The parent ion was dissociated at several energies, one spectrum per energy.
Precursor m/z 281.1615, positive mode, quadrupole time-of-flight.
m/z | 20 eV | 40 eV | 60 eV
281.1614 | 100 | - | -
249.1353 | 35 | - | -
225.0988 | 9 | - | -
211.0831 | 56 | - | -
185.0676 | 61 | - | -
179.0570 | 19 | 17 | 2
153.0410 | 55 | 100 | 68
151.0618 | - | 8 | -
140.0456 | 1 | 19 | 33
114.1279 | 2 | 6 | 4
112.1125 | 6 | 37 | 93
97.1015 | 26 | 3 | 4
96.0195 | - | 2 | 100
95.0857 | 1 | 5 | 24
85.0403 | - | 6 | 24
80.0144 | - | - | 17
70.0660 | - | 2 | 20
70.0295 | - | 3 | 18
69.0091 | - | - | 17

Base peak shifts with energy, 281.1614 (C13H21N4O3+) first, then 96.0195 (C3H2N3O+) at the top of the ramp.
1. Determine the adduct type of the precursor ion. [M+H]+
2. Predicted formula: C13H20N4O3
3. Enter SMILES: COC(=O)c1cn(CC(=O)N2C(C)CCCC2C)nn1
